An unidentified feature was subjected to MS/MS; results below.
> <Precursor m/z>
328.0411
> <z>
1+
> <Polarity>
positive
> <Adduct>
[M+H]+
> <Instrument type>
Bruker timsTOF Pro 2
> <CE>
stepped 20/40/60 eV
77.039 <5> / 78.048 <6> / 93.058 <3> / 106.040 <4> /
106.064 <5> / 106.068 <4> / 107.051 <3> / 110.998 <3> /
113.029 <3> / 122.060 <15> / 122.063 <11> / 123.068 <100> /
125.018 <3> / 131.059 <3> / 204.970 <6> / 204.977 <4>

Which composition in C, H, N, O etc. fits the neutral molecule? C14H14ClNO4S
What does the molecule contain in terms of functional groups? phenol; methoxy; aniline nitrogen; sulfonamide; benzene ring; aryl chloride
Name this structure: 3-chloro-N-(2-hydroxy-6-methylphenyl)-4-methoxybenzene-1-sulfonamide
2D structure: COc1ccc(S(=O)(=O)Nc2c(C)cccc2O)cc1Cl
